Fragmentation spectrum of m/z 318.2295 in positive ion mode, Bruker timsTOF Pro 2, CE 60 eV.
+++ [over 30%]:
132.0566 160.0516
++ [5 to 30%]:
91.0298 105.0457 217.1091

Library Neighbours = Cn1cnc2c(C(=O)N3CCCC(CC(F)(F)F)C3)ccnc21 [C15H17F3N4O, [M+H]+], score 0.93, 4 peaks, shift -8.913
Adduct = [M+H]+
Formula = C17H27N5O
Smiles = c1nc2c(cc1C(=O)N(C)CCN(C(C)C)C(C)C)ncn2C
